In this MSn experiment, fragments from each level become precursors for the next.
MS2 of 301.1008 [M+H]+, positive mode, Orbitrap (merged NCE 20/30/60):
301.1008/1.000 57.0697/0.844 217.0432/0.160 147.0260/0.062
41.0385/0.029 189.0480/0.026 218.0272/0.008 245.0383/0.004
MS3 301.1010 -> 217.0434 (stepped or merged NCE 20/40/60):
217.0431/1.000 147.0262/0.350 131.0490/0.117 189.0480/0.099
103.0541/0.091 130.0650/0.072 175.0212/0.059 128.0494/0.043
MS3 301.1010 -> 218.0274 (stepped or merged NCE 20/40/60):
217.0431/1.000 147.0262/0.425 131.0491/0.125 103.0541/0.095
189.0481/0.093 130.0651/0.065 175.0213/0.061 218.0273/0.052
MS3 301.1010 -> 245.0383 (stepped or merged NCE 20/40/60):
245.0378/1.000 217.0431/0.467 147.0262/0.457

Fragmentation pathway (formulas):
C16H17N2O2S+ -(C5H8O)-> C11H9N2OS+
C16H17N2O2S+ -(C4H8)-> C12H9N2O2S+
Formula	C16H16N2O2S
Smiles	CC(C)(C)C(=O)Nc1nc(-c2cc3ccccc3o2)cs1
